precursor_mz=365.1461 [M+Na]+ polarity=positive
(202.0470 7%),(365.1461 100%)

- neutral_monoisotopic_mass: 342.1580
- Which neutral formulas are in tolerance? C13H23N6O3P (-0.1 ppm), C12H19FN8O3 (+1.4 ppm), C10H21F3N8S (+2.0 ppm), C19H22N2O4 (-3.2 ppm), C13H27ClN2O6 (+3.3 ppm); 25 CHNOPSFCl formulas within 5 ppm
- Candidate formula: C19H22N2O4
- Predicted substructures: amide, methoxy, benzene ring, pyridine, morpholine
- Tentative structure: O1CCN(C(=O)Cn2cc(OC)c(=O)cc2C)CC1c1ccccc1
- Instrument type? Orbitrap ID-X
- CE: NCE 20%
